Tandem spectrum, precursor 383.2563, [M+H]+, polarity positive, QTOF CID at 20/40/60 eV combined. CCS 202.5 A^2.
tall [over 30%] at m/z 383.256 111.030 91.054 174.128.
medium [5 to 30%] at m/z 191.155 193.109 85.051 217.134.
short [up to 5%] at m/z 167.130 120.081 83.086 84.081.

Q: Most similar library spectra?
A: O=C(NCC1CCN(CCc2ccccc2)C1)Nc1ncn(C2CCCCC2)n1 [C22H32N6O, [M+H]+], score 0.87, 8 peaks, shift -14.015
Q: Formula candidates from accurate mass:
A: C18H31FN6O2 (-0.6 ppm), C21H30N6O (+2.4 ppm), C15H32F2N6O3 (-3.6 ppm), C26H32F2 (+4.8 ppm); 36 CHNOPSFCl formulas within 10 ppm
Q: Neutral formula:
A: C21H30N6O
Q: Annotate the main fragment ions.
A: 217.134 C13H17N2O+; 193.109 C9H13N4O+; 191.155 C12H19N2+; 174.128 C12H16N+; 167.130 C8H15N4+; 111.030 C3H3N4O+; 91.054 C7H7+; 85.051 C2H5N4+
Q: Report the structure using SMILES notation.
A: O=C(NCC1CCCN1Cc1ccccc1)Nc1ncn(C2CCCCC2)n1
